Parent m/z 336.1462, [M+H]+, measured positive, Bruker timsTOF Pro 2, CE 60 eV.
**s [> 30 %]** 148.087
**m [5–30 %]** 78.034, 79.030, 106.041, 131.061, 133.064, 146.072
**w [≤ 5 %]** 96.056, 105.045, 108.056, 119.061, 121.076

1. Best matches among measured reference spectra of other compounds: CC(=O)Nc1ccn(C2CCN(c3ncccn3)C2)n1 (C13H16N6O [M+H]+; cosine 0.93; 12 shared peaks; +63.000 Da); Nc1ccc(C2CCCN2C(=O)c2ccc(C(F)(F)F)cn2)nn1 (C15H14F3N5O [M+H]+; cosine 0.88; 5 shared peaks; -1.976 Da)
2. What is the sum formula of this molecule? C18H17N5O2
3. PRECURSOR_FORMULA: C18H18N5O2+
4. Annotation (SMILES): c1cnc(N2CCCC2c2nc(-c3ccc4c(c3)CCO4)no2)nc1
